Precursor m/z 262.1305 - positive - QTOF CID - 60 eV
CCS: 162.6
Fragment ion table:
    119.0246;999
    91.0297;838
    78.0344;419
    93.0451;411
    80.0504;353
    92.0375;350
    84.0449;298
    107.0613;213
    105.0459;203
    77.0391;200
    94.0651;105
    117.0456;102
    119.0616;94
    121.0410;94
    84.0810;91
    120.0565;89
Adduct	[M+H]+
Precursor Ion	C12H16N5O2+
Fragments	94.0651 C6H8N+; 84.0810 C5H10N+; 84.0449 C4H6NO+; 80.0504 C5H6N+; 78.0344 C5H4N+
Formula	C12H15N5O2
Rdbe	8
Smiles	CC1CN(C(=O)c2ccc3nnnn3c2)CCCO1
